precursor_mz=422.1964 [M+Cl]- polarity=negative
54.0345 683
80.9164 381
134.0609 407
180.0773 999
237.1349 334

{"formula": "C20H29N5O3", "class": "Organoheterocyclic compounds > Diazinanes > Piperazines", "smiles": "COc1ccccc1N1CCN(CCCNc2cc(=O)n(C)c(=O)n2C)CC1", "name": "urapidil", "instrument": "Orbitrap ID-X", "collision_energy": "NCE 60"}
